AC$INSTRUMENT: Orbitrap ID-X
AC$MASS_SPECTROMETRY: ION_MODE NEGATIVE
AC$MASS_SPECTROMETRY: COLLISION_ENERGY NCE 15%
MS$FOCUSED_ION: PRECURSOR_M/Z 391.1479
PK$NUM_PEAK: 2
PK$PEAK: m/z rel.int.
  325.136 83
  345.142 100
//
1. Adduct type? [M+HCOO]-
2. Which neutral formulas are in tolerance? C19H20F2N2O2 (+1.2 ppm), C13H26Cl2F2N4 (-1.6 ppm), C13H22N4O7 (+2.5 ppm); 34 CHNOPSFCl formulas within 5 ppm
3. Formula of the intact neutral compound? C19H20F2N2O2
4. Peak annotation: 345.142 C19H19F2N2O2-; 325.136 C19H18FN2O2-
5. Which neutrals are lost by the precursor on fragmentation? CH2O2 (formic acid from the adduct) to 345.142
6. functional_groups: amide, benzene ring, aryl fluoride
7. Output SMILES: CC(C(=O)NC(C)(C)C(=O)Nc1ccccc1)c1c(F)cccc1F
